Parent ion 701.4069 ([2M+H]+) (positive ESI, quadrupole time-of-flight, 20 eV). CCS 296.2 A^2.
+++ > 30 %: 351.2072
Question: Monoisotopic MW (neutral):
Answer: 350.1994
Question: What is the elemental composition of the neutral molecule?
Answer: C22H26N2O2
